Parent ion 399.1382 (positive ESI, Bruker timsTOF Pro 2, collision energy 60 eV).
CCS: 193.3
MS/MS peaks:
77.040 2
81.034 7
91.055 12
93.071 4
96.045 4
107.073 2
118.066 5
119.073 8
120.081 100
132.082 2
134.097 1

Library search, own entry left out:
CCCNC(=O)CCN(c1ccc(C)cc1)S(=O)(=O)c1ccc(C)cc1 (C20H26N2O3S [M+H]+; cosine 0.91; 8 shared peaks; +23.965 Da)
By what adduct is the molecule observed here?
[M+H]+
Candidate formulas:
C21H20ClFN4O (-0.1 ppm), C21H22N2O4S (+2.2 ppm), C19H24FO6P (+3.7 ppm); 164 CHNOPSFCl formulas within 10 ppm
Molecular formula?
C21H22N2O4S
Annotated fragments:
120.081 C8H10N+, 119.073 C8H9N+, 91.055 C7H7+
Tentative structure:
c1ccc(CNC(=O)CCN(c2ccc(C)cc2)S(=O)(=O)c2ccccc2)o1
